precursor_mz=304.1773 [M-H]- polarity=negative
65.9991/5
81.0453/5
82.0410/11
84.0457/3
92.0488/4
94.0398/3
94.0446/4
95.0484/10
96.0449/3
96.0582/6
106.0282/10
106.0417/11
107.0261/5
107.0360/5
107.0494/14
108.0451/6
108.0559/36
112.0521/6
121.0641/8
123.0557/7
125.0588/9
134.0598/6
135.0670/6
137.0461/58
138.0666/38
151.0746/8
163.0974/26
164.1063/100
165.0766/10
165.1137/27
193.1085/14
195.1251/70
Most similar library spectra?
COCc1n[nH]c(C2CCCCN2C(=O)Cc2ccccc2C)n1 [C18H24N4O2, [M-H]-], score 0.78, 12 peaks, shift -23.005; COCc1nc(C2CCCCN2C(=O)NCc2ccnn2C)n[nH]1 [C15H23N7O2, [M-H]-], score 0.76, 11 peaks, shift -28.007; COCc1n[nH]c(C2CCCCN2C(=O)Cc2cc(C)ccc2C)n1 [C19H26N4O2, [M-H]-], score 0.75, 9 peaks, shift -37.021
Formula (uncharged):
C15H23N5O2
What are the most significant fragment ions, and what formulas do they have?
195.1251 C9H15N4O-; 164.1063 C10H14NO-; 138.0666 C6H8N3O-; 137.0461 C5H5N4O-; 108.0559 C5H6N3-
IHD?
7
Canonical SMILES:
COCc1n[nH]c(C2CCCCN2Cc2c(C)noc2C)n1
What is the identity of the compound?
1-[(3,5-dimethyl-1,2-oxazol-4-yl)methyl]-2-[3-(methoxymethyl)-1H-1,2,4-triazol-5-yl]piperidine
Instrument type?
Bruker timsTOF Pro 2
CE:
60 eV
CCS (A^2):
174.3
